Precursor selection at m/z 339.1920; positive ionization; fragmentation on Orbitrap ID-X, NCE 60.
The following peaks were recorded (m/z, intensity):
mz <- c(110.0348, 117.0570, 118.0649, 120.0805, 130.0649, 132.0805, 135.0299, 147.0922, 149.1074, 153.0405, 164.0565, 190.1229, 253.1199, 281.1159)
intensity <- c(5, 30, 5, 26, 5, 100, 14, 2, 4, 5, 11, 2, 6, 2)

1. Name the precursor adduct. [M+H]+
2. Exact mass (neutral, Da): 338.1855
3. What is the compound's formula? C18H22N6O
4. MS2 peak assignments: 132.0805 C9H10N+; 120.0805 C8H10N+; 117.0570 C8H7N+
5. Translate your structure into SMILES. n1cc2c(=O)[nH]c(N3CCC(c4ccccn4)C3)nc2n1C(C)(C)C
